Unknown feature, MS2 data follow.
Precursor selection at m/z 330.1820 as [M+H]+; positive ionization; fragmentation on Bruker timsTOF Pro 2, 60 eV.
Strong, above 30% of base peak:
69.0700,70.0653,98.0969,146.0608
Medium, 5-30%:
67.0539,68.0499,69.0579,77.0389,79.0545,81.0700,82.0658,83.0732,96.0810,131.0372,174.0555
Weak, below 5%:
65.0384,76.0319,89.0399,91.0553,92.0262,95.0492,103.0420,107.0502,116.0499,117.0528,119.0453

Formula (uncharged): C18H23N3O3. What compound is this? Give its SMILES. COc1ccc(-c2cc(C(=O)N(C)C3CCNCC3C)on2)cc1.
